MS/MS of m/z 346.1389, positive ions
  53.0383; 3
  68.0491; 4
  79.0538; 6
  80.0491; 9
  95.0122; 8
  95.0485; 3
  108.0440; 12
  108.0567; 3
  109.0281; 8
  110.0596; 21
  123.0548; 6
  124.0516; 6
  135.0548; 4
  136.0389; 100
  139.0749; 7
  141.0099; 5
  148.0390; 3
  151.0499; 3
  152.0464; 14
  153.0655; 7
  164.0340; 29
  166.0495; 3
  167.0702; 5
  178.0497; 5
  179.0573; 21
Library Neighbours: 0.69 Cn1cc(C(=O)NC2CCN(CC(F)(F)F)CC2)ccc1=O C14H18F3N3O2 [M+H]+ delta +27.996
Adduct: [M+H]+
Formula: C17H19N3O5
Precursor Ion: C17H20N3O5+
Smiles: c1cc(=O)n(C)cc1C(=O)NN=Cc1cc(OC)c(OC)cc1OC
Instrument: Orbitrap ID-X
Collision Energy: 60% (normalized)
